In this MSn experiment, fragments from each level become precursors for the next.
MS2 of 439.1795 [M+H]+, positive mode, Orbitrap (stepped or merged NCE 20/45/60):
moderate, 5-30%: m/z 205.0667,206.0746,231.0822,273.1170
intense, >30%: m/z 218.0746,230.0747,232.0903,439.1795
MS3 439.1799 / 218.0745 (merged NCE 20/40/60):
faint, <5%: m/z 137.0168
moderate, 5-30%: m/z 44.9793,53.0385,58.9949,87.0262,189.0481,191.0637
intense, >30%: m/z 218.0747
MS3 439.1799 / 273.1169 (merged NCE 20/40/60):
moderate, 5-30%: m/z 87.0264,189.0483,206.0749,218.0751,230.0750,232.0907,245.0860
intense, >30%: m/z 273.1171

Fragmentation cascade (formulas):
C23H27N4O3S+, minus C12H15NO3 gives C11H12N3S+
C23H27N4O3S+, minus C9H10O3 gives C14H17N4S+
{"formula": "C23H26N4O3S", "name": "1-{4-[5-(4,5-DIMETHYL-1,3-THIAZOL-2-YL)PYRIDIN-2-YL]PIPERAZIN-1-YL}-2-(4-METHOXYPHENOXY)ETHAN-1-ONE", "smiles": "COc1ccc(OCC(=O)N2CCN(c3ccc(-c4nc(C)c(C)s4)cn3)CC2)cc1"}
